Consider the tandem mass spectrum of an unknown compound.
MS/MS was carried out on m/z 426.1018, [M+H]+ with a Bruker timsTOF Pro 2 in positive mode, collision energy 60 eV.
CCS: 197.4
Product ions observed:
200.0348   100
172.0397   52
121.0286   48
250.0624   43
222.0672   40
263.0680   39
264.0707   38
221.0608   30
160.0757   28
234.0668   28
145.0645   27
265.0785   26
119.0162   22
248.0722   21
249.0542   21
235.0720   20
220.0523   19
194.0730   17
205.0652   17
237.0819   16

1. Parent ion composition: C22H20NO6S+
2. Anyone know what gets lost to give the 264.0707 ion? C9H6O3
3. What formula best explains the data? C22H19NO6S
4. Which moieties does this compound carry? lactam, methoxy, benzene ring
5. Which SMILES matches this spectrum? COc1cccc(C2c3c(oc4ccccc4c3=O)C(=O)N2C2CCS(=O)(=O)C2)c1
